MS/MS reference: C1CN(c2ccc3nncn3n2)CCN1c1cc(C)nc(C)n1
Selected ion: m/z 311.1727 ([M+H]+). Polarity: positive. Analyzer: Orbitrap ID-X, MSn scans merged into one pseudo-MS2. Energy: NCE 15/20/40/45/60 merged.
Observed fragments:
311.1726	999
176.1182	276
150.1024	204
162.0773	79
123.0916	61
107.0603	57
66.0337	57
188.0930	56
109.0760	46
42.0339	41
121.0508	33
136.0869	33
